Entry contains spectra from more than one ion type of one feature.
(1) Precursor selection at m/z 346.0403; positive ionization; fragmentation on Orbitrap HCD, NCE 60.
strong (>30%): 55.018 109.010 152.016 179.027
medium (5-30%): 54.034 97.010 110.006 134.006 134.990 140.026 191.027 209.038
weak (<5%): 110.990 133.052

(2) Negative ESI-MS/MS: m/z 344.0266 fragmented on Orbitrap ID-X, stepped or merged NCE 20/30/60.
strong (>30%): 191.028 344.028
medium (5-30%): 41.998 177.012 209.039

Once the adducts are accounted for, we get 345.0330 from 346.0403 as [M+H]+; 345.0339 from 344.0266 as [M-H]-.
formula: C16H12ClN3O2S
fragments: from the [M+H]+ precursor, 191.027 C9H7N2OS+, 179.027 C8H7N2OS+, 140.026 C7H7ClN+
smiles: O=C(Cn1cnc(-c2cccs2)cc1=O)Nc1ccccc1Cl
